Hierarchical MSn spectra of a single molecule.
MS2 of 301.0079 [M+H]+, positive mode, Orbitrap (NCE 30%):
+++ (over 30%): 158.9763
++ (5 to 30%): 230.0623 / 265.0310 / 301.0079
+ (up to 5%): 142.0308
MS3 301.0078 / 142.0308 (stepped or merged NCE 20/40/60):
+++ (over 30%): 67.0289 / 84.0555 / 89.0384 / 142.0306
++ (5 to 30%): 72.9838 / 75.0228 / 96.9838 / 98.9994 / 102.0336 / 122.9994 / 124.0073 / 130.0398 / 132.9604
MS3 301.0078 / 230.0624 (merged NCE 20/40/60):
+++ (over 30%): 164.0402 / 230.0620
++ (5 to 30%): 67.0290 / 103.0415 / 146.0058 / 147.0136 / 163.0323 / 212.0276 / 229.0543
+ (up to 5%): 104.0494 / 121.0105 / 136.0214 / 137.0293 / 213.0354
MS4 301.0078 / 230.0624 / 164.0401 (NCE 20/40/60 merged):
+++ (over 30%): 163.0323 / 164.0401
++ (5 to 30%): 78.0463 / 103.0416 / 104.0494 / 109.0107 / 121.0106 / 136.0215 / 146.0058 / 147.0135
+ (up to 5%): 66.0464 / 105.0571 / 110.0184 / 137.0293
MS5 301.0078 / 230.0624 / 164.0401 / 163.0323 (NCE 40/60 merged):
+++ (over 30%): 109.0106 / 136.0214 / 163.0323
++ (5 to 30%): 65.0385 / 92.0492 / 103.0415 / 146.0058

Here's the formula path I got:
C11H11Cl2N4S+, minus C7H5Cl2 gives C4H6N4S+
C11H11Cl2N4S+, minus Cl2H gives C11H10N4S+
1. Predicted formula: C11H10Cl2N4S
2. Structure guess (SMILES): Nc1cc(N)nc(SCc2ccc(Cl)c(Cl)c2)n1
